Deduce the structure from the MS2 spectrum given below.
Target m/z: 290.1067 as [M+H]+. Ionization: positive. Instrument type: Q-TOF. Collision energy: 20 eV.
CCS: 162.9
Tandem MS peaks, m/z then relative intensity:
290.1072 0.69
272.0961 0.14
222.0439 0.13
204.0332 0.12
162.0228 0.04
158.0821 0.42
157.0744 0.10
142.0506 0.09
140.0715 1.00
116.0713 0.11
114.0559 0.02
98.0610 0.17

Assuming [M+H]+, subtracting the adduct gives 290.1067 - 1.0073 = 289.0994 Da for the neutral.
Filtering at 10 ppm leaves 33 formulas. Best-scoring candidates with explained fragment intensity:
C10H13F2N5O3 +2.7 ppm, 83%
C12H19NO5S +3.6 ppm, 100%
C9H15N5O6 -9.7 ppm, 81%
Consensus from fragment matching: C12H19NO5S (+3.6 ppm error, RDBE 4).
How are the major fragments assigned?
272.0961 C12H18NO4S+, loss of water (H2O)
222.0439 C7H12NO5S+, loss of C5H8
204.0332 C7H10NO4S+, loss of C5H10O
158.0821 C7H12NO3+, loss of C5H8O2S
140.0715 C7H10NO2+, loss of C5H10O3S
116.0713 C5H10NO2+, loss of C7H10O3S
98.0610 C5H8NO+, loss of C7H12O4S
Solution: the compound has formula C12H19NO5S and SMILES O=C(O)C1CCN(C(=O)CS(=O)(=O)C2CCCC2)C1.
